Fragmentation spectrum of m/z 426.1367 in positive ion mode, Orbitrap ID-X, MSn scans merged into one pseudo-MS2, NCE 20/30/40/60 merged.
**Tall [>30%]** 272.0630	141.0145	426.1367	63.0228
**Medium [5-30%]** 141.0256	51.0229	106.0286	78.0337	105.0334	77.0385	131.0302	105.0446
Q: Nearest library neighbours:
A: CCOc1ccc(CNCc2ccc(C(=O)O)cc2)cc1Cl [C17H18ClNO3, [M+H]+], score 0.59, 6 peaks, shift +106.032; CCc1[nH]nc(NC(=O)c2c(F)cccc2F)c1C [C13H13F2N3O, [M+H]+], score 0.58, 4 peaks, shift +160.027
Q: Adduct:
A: [M+H]+
Q: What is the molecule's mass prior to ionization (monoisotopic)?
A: 425.1299
Q: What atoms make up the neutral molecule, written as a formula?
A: C21H17F2N5O3
Q: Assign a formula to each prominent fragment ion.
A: 272.0630 C14H8F2N3O+; 141.0145 C7H3F2O+; 51.0229 C4H3+
Q: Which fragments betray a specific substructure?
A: 105.0334 = benzoyl, 77.0385 = phenyl
Q: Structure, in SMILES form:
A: CC(C)c1cc(=O)nc(-n2nc(-c3ccco3)cc2NC(=O)c2ccc(F)cc2F)[nH]1
